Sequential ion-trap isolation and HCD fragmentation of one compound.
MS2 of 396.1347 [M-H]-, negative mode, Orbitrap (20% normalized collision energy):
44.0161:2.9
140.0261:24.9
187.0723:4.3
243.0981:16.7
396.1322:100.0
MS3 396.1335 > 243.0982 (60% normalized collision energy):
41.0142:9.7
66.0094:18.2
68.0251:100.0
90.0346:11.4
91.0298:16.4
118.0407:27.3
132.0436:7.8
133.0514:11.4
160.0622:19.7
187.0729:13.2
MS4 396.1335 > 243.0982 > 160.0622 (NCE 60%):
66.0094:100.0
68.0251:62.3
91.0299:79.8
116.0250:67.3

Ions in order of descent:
C19H19ClN7O- -(C8H8ClN)-> C11H11N6O- -(C4H5NO)-> C7H6N5-
FORMULA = C19H20ClN7O
SMILES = Cc1ccc(NC(=O)C2CCCN(c3ccc(-n4cncn4)nn3)C2)c(Cl)c1
